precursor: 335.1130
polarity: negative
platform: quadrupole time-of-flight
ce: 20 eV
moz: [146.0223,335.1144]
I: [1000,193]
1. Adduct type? [M-H]-
2. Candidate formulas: C16H15F3N4O (+1.4 ppm), C21H20O2S (+5.6 ppm), C15H23Cl2FN2O (+9.3 ppm); 70 CHNOPSFCl formulas within 10 ppm
3. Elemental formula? C16H15F3N4O
4. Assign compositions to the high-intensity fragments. 146.0223 C6H3F3N-
5. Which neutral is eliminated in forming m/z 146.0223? C10H11N3O
6. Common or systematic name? N-[1-(pyridin-2-yl)pyrrolidin-3-yl]-2-(trifluoromethyl)pyridine-3-carboxamide
7. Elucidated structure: O=C(NC1CCN(c2ccccn2)C1)c1cccnc1C(F)(F)F
